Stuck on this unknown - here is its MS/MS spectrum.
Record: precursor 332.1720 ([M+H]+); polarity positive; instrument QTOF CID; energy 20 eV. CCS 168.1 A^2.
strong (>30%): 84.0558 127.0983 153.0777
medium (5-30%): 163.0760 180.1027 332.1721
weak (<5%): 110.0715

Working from [M+H]+: M = 332.1720 - 1.0073 = 331.1647 Da.
35 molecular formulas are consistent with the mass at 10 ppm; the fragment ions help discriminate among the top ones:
C16H21N5O3 +0.9 ppm, 100%
C13H22FN5O4 -2.6 ppm, 100%
C11H22ClN9O +3.4 ppm, 100%
C10H22N9O2P +4.0 ppm, 100%
C14H26N3O4P -4.1 ppm, 100%
Coverage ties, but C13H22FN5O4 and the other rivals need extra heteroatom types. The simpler C16H21N5O3 is right (+0.9 ppm; RDBE 9).
Major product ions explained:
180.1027 C10H14NO2+, loss of C6H8N4O
163.0760 C10H11O2+, loss of C6H11N5O
153.0777 C6H9N4O+, loss of C10H13NO2
127.0983 C5H11N4+, loss of C11H11NO3
110.0715 C5H8N3+, loss of C11H14N2O3
84.0558 C3H6N3+, loss of C13H16N2O3
Here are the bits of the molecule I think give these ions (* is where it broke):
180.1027 *NCCc1ccc2c(c1)OCCO2
163.0760 *CCc1ccc2c(c1)OCCO2
153.0777 *C(=O)NC(C)c1nncn1C
127.0983 *NC(C)c1nncn1C
Here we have 1-[2-(2,3-dihydro-1,4-benzodioxin-6-yl)ethyl]-3-[1-(4-methyl-4H-1,2,4-triazol-3-yl)ethyl]urea, C16H21N5O3, whose SMILES is CC(NC(=O)NCCc1ccc2c(c1)OCCO2)c1nncn1C.
